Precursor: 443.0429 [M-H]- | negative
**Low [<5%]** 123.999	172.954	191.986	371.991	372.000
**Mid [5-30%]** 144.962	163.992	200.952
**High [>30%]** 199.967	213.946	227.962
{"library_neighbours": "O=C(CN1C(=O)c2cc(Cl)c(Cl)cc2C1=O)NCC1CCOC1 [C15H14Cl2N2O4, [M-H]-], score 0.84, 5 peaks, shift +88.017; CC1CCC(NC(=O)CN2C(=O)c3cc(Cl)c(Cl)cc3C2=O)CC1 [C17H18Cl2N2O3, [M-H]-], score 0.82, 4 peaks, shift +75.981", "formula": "C19H14Cl2N6O3", "fragments": "227.962 C9H4Cl2NO2-; 213.946 C8H2Cl2NO2-; 199.967 C8H4Cl2NO-", "smiles": "CCn1nnnc1-c1cccc(NC(=O)CN2C(=O)c3cc(Cl)c(Cl)cc3C2=O)c1", "instrument": "Bruker timsTOF Pro 2", "collision_energy": "40 eV", "ccs": "211.2"}
